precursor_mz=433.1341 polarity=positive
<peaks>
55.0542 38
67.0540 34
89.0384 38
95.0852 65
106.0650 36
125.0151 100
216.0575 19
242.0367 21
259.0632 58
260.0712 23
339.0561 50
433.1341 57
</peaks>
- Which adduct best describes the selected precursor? [M+H]+
- Possible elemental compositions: C13H21FN10O2S2 (-1.4 ppm), C22H25ClN2O3S (-1.4 ppm), C21H22F5O2P (-2.2 ppm), C17H20ClF3N6O2 (-4.7 ppm); 122 CHNOPSFCl formulas within 5 ppm
- What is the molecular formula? C22H25ClN2O3S
- Which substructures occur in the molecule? amide, aniline nitrogen, sulfonamide, benzene ring, aryl chloride
- Report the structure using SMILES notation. CS(=O)(=O)N(Cc1ccccc1Cl)c1ccc(C(=O)NC2CC3CCC2C3)cc1
- Instrument: Orbitrap ID-X, MSn scans merged into one pseudo-MS2
- Collision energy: stepped or merged NCE 20/40/45/60
